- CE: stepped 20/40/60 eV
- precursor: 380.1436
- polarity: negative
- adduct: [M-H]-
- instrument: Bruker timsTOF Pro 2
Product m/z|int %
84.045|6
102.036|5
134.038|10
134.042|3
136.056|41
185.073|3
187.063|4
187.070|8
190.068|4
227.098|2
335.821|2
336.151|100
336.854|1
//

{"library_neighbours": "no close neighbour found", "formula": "C21H20FN3O3", "precursor_ion": "C21H19FN3O3-", "fragments": "190.068 C11H9FNO-, 134.042 C8H5FN-, 84.045 C4H6NO-", "smiles": "O=C(O)C(c1ccc(F)cc1)N1CCC(c2nc(-c3ccccc3)no2)CC1"}
